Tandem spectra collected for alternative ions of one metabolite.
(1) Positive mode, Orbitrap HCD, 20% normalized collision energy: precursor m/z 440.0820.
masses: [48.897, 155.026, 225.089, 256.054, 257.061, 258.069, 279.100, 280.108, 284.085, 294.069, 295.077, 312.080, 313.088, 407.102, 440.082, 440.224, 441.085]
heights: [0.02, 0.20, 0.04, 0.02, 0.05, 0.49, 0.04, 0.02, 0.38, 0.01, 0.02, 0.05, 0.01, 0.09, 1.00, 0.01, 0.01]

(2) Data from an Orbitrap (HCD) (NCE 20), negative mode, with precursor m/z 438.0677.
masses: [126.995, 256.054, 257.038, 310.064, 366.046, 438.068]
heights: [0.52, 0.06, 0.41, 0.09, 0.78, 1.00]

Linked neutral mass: 439.0747 from 440.0820 as [M+H]+, 439.0750 from 438.0677 as [M-H]-
1. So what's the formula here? C22H18ClN3O3S
2. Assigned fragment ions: from the [M+H]+ precursor, 407.102 C22H18ClN3O3+; 312.080 C16H14N3O2S+; 284.085 C15H14N3OS+; 258.069 C13H12N3OS+; 155.026 C8H8ClO+
3. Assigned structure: CC(Oc1cccc(Cl)c1)C(=O)Nc1ccc2c(c1)Sc1ncccc1C(=O)N2C
